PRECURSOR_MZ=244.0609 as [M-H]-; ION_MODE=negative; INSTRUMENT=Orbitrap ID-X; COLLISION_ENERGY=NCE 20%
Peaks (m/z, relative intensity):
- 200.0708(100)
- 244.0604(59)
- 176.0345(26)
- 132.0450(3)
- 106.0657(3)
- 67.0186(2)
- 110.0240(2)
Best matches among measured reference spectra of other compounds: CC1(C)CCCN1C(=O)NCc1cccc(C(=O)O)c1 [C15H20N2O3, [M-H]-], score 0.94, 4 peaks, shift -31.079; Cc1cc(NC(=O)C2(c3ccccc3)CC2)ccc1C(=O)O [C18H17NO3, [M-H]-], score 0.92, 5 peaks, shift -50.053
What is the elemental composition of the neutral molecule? C13H11NO4
Main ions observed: 200.0708 C12H10NO2-, 176.0345 C9H6NO3-, 132.0450 C8H6NO-
Neutral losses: CO2 (carbon dioxide) to 200.0708
What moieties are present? carboxylic acid; amide; benzene ring; furan
Elucidated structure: c1(C(=O)Nc2cc(C(=O)O)ccc2C)ccco1
